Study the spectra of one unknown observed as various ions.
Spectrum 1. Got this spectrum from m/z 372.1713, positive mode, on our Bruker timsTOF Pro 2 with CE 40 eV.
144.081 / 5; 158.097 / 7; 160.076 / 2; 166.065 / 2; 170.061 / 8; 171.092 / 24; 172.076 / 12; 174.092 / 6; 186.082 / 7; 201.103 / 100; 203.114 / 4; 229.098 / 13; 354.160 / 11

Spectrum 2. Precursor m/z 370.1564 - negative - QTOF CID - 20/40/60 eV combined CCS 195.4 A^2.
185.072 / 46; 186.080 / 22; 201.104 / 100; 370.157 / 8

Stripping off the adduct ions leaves 371.1640 from 372.1713 as [M+H]+; 371.1637 from 370.1564 as [M-H]-.
Q: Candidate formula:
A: C23H21N3O2
Q: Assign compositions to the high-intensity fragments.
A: from the [M+H]+ precursor, 354.160 C23H20N3O+; 229.098 C13H13N2O2+; 201.103 C12H13N2O+; 172.076 C11H10NO+; 171.092 C11H11N2+
Q: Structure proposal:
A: CC(C)c1ccc2nc(CC(=O)Nc3cccc4ccccc34)[nH]c(=O)c2c1
